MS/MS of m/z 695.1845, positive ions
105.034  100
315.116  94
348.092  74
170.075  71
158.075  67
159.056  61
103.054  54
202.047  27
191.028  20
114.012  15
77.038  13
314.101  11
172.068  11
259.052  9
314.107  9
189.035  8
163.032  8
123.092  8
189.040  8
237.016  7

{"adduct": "[2M+H]+", "formula": "C15H17N5OS2", "precursor_ion": "C30H35N10O2S4+", "fragments": "202.047 C7H12N3S2+; 191.028 C9H7N2OS+; 163.032 C8H7N2S+; 159.056 C9H7N2O+; 158.075 C6H12N3S+; 114.012 C3H4N3S+; 77.038 C6H5+", "diagnostic_ions": "77.038 = phenyl", "groups": "thioether, benzene ring", "smiles": "CC(C)CNc1nnc(SCc2nnc(-c3ccccc3)o2)s1", "instrument": "Bruker timsTOF Pro 2", "collision_energy": "60 eV", "ccs": "258.2"}
